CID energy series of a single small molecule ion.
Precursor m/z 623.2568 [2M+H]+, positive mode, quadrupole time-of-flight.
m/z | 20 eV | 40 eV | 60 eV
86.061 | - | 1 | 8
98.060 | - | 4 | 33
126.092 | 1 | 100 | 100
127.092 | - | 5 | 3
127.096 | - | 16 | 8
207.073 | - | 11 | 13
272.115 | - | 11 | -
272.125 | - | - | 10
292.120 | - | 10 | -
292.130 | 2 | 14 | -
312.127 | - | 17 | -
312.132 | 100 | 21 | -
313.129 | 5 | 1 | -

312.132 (C15H17F3N3O+) dominates at low energy and 126.092 (C7H12NO+) at high energy.
1. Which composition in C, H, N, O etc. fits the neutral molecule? C15H16F3N3O
2. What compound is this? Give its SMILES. O=C1CCCN1CCCNc1cc(C#N)ccc1C(F)(F)F
